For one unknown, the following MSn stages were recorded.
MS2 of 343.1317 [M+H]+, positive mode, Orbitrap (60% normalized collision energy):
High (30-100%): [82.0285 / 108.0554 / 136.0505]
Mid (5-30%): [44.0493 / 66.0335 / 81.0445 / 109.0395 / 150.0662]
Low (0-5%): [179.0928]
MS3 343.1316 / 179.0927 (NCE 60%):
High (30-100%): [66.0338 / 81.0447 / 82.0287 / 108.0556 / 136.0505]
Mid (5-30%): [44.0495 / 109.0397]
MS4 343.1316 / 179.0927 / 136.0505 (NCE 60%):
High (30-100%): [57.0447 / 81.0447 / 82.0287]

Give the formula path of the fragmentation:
C16H16FN6O2+, minus C8H5FN2O gives C8H11N4O+, minus C2H5N gives C6H6N3O+
FORMULA	C16H15FN6O2
SMILES	CNC(=O)CN(C)c1ncncc1-c1nc(-c2ccccc2F)no1
